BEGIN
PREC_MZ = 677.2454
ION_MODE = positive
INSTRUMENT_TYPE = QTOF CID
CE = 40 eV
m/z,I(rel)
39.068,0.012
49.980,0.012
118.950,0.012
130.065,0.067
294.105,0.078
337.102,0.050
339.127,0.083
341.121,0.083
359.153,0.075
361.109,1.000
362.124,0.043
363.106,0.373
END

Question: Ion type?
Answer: [2M+H]+
Question: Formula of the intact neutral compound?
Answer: C20H19ClN2O
Question: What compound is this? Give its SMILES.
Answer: O=C(Cc1c[nH]c2ccccc12)NCC1(c2cccc(Cl)c2)CC1
Question: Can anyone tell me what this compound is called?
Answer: N-{[1-(3-chlorophenyl)cyclopropyl]methyl}-2-(1H-indol-3-yl)acetamide
